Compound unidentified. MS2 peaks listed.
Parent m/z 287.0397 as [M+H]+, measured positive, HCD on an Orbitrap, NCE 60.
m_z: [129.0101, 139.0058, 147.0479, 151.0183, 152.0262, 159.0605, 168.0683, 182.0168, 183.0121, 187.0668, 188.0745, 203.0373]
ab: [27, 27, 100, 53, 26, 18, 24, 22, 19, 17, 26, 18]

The [M+H]+ assignment implies a neutral mass of 287.0397 - 1.0073 = 286.0324 Da.
24 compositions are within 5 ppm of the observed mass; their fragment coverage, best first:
C12H9ClF2N2O2 +1.3 ppm, 100%
C13H7FN4OS -0.1 ppm, 86%
C11H9F2N2O3P +1.9 ppm, 86%
Annotation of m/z 188.0745 as C11H9FN2+ requires C12H9ClF2N2O2; C13H7FN4OS cannot supply it.
Top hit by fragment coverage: C12H9ClF2N2O2 [+1.3 ppm, RDBE 8]
The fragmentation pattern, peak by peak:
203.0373 C11H8ClN2+, loss of CH2F2O2
188.0745 C11H9FN2+, loss of CHClFO2
187.0668 C11H8FN2+, loss of CH2ClFO2
We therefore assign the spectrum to Cc1nn(-c2ccccc2Cl)c(C(F)F)c1C(=O)O, a compound of formula C12H9ClF2N2O2.
